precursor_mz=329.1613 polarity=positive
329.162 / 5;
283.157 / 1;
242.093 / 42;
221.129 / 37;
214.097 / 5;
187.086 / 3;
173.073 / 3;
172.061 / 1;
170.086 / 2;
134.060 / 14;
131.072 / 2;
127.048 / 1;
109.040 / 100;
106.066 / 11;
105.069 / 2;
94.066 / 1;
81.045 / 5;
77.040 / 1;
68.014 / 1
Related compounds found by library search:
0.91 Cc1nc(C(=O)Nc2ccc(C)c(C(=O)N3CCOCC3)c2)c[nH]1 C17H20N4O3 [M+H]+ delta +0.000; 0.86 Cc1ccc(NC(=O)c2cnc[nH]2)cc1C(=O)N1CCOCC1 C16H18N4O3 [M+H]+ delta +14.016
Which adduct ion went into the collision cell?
[M+H]+
Formulas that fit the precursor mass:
C12H23F3N4OS (-1.4 ppm), C17H20N4O3 (+1.5 ppm), C12H18F2N8O (-9.6 ppm); 44 CHNOPSFCl formulas within 10 ppm
Molecular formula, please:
C17H20N4O3
Which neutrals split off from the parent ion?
C4H9NO (morpholine) to 242.093
Which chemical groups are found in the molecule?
amide; benzene ring; morpholine; imidazole
Q: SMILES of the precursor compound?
Cc1ccc(NC(=O)c2nc[nH]c2C)cc1C(=O)N1CCOCC1
Which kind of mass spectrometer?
Bruker timsTOF Pro 2
Which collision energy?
stepped 20/40/60 eV
CCS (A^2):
190.5
